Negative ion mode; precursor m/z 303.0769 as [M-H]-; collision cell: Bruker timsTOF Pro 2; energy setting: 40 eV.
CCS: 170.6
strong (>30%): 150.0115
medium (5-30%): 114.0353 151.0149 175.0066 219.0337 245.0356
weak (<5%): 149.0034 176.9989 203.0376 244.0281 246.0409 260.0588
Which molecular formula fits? C13H13ClN6O
Peak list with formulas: 245.0356 C10H6ClN6-; 219.0337 C11H8ClN2O-; 175.0066 C9H4ClN2-; 150.0115 C8H5ClN-; 149.0034 C8H4ClN-; 114.0353 C8H4N-
Proposed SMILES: C(C)(NC(=O)c1cc2cc(Cl)ccc2[nH]1)c1nnnn1C
